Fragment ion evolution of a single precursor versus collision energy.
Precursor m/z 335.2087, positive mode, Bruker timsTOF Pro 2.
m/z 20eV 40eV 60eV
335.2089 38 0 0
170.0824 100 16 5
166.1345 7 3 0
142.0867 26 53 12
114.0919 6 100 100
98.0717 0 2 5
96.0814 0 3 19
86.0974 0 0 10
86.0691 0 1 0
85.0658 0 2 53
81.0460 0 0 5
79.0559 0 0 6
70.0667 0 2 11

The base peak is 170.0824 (C8H12NO3+) when the collision energy is low and 114.0919 (C6H12NO+) when it is high.
Adduct	[M+H]+
Fragments	170.0824 C8H12NO3+, 142.0867 C7H12NO2+, 114.0919 C6H12NO+, 96.0814 C6H10N+, 86.0974 C5H12N+, 85.0658 C5H9O+, 70.0667 C4H8N+
Formula	C17H26N4O3
Smiles	Cc1c(NC(=O)CN2CCCCC(O)C2=O)cnn1C1CCCC1
